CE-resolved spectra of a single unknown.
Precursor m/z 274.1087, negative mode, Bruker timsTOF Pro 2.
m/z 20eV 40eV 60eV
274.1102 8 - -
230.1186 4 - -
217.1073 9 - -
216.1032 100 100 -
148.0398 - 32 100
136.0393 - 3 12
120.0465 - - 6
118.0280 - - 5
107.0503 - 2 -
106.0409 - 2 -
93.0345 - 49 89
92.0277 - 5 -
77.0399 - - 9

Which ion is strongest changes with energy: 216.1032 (C13H14NO2-) at the low end, 148.0398 (C8H6NO2-) at the high end.
Which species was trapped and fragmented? [M-H]-. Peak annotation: 216.1032 C13H14NO2-, 148.0398 C8H6NO2-, 136.0393 C7H6NO2-, 93.0345 C6H5O-. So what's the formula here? C15H17NO4. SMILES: O=C(O)COc1cccc(C(=O)NCC2CC=CC2)c1.
